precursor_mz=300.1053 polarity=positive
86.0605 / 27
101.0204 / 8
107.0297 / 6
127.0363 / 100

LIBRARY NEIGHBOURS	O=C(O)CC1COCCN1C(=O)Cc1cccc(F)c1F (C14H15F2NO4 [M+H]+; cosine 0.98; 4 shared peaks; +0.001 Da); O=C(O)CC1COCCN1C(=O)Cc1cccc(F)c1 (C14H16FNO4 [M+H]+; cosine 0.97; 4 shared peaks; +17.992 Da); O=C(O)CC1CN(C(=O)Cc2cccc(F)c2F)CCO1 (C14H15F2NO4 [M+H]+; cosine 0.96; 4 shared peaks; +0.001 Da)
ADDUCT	[M+H]+
FORMULA	C14H15F2NO4
SMILES	O=C(O)CC1COCCN1C(=O)Cc1c(F)cccc1F
INSTRUMENT	Bruker timsTOF Pro 2
COLLISION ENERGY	60 eV
